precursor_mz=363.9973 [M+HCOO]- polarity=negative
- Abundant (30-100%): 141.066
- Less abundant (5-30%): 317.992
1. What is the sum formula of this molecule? C10H14BrN3O2S
2. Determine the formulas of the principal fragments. 317.992 C10H13BrN3O2S-; 141.066 C6H9N2O2-
3. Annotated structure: c1(Br)cscc1NC(=O)NC(C(N)=O)C(C)C
4. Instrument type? Orbitrap ID-X
5. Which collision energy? NCE 20
